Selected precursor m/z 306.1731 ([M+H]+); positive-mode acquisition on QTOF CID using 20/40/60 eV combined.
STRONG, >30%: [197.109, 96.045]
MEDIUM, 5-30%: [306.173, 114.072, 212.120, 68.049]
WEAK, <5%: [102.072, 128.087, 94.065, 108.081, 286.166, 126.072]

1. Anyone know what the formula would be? C15H20FN5O
2. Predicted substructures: secondary amine; tertiary amine; pyrrolidine; pyrimidine
3. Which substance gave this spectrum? {[(2S,4S)-4-fluoro-1-[(3-methyl-1,2-oxazol-5-yl)methyl]pyrrolidin-2-yl]methyl}[(pyrimidin-5-yl)methyl]amine
4. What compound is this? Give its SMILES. Cc1cc(CN2CC(F)CC2CNCc2cncnc2)on1
